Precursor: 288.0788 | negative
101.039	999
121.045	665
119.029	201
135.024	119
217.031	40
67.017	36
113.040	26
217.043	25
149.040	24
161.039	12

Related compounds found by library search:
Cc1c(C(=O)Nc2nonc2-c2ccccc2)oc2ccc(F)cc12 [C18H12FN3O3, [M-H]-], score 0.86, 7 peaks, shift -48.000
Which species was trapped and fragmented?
[M-H]-
Candidate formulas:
C14H12FN3O3 (-0.7 ppm), C9H12F5N3O2 (+3.8 ppm), C9H15F4N3OS (-3.9 ppm); 39 CHNOPSFCl formulas within 10 ppm
Which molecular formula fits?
C14H12FN3O3
Determine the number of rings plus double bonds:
10
Give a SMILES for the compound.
CCc1nonc1NC(=O)c1oc2ccc(F)cc2c1C
MS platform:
Bruker timsTOF Pro 2
CE:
60 eV
CCS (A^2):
176.5
